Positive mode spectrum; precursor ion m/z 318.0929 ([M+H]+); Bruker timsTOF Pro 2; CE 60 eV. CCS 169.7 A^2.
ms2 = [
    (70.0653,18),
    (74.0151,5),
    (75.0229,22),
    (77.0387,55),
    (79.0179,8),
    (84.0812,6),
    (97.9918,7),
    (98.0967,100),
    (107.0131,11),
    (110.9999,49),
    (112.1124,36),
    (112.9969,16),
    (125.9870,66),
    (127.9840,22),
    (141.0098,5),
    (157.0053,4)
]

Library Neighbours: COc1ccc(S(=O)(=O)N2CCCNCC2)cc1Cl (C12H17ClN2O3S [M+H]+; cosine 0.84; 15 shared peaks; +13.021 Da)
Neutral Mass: 317.0852
Candidate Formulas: C11H15N3O8 (-0.9 ppm), C14H20ClNO3S (+1.2 ppm), C9H20NO9P (-6.1 ppm); 61 CHNOPSFCl formulas within 10 ppm
Formula: C14H20ClNO3S
Fragments: 125.9870 C6H3ClO+, 98.0967 C6H12N+, 77.0387 C6H5+
Smiles: COc1cc(S(=O)(=O)N2CC(C)CC(C)C2)ccc1Cl
Name: 1-(4-chloro-3-methoxybenzenesulfonyl)-3,5-dimethylpiperidine
